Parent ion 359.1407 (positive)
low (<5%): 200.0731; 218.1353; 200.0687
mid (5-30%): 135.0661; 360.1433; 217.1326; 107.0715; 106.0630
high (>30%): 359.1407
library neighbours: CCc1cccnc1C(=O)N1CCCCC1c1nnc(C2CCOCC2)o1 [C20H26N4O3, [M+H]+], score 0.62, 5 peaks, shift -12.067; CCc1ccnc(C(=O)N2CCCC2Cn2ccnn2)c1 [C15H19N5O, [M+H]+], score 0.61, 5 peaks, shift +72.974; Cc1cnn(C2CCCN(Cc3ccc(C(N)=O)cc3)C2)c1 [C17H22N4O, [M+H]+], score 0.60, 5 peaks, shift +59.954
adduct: [M+Na]+
formula: C17H24N2O3S
precursor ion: C17H24N2NaO3S+
smiles: c1cccc(S(=O)(=O)N2CCCCC2C(=O)N2CCCCC2)c1
instrument: Bruker timsTOF Pro 2
collision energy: 40 eV
ccs: 183.9
